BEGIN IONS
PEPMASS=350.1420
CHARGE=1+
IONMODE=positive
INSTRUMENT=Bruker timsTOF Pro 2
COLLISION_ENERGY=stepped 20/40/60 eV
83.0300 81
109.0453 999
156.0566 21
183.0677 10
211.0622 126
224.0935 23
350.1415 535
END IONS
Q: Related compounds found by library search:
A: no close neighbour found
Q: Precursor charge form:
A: [M+H]+
Q: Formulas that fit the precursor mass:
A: C18H23NO4S (-0.2 ppm), C19H16FN5O (+2.4 ppm), C18H21ClFN3O (-2.8 ppm), C14H23NO9 (-7.3 ppm); 63 CHNOPSFCl formulas within 10 ppm
Q: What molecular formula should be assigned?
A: C19H16FN5O
Q: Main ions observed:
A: 211.0622 C11H7N4O+; 109.0453 C7H6F+
Q: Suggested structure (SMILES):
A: C(c1ccccc1F)N(C)C(=O)c1ccc(-n2ncc(C#N)c2N)cc1
